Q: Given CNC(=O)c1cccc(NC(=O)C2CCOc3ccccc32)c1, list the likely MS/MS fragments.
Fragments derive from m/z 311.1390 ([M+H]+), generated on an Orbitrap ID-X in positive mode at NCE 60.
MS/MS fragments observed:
strong (>30%): 133.065 [C9H9O+] 105.070 [C8H9+]
medium (5-30%): 196.076 [C13H10NO+] 103.054 [C8H7+] 94.065 [C6H8N+] 79.054 [C6H7+] 58.029 [C2H4NO+]
weak (<5%): 154.065 120.044 [C7H6NO+] 115.054 [C9H7+] 95.049 [C6H7O+] 91.054 [C7H7+]
